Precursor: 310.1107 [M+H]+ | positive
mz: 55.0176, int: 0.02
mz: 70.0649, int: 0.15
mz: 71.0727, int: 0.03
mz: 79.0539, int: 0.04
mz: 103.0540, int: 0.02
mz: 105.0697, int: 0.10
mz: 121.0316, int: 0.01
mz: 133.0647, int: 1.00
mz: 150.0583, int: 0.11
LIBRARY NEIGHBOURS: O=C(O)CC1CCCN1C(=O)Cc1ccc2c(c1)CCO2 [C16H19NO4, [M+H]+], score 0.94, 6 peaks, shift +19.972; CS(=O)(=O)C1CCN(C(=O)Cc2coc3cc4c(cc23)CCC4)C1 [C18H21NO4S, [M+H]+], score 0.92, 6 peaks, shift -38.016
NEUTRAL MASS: 309.1035
FORMULA: C15H19NO4S
GROUPS: amide; sulfone; benzene ring; pyrrolidine
SMILES: CS(=O)(=O)C1CCN(C(=O)Cc2ccc3c(c2)CCO3)C1
INSTRUMENT: Orbitrap ID-X
COLLISION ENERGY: NCE 60%
